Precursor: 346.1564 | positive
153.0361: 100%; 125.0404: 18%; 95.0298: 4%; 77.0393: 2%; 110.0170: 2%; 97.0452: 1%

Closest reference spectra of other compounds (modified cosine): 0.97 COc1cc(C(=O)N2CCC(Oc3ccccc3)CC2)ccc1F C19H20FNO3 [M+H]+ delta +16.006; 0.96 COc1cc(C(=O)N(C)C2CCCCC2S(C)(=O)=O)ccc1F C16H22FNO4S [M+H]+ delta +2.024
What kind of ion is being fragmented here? [M+H]+
State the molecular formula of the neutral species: C18H20FN3O3
Putative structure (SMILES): COc1cc(C(=O)N2CC3CCCC3(c3nnc(C)o3)C2)ccc1F
Instrument: Bruker timsTOF Pro 2
Which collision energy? 40 eV
CCS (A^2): 180.5
